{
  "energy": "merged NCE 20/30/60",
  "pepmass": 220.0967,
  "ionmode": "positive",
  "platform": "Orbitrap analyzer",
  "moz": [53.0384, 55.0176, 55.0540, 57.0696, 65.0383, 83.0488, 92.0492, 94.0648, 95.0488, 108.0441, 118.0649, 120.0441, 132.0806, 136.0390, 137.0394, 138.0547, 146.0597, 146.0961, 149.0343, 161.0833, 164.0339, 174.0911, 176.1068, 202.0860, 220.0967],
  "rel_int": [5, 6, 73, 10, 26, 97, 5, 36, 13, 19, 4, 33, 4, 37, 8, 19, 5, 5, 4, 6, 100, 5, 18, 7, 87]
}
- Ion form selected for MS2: [M+H]+
- exact_mass_neutral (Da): 219.0895
- So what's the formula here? C12H13NO3
- What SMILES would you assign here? CC1CC1C(=O)Nc1ccc(C(=O)O)cc1
